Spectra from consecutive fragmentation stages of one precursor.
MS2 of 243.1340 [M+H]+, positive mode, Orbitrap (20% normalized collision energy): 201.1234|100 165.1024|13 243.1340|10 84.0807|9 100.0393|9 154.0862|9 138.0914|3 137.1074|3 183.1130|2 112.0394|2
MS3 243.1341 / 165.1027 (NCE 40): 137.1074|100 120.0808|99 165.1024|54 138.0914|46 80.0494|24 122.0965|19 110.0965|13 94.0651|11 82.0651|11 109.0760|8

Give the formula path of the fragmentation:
C11H19N2O4+, minus C2H6O3 gives C9H13N2O+
FORMULA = C11H18N2O4
SMILES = CC(=O)N(O)CCCCCN1C(=O)CCC1=O
NAME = UNII-73HDP58ZFK
